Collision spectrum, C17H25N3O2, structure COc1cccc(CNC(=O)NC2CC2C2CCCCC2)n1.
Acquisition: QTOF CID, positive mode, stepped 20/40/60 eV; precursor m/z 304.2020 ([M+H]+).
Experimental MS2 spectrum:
77.040 8
79.049 11
81.071 3
92.050 5
94.066 7
107.037 7
122.061 100
139.087 68
140.084 6
140.144 4
165.067 66
304.203 10
Ion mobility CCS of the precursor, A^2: 178.0
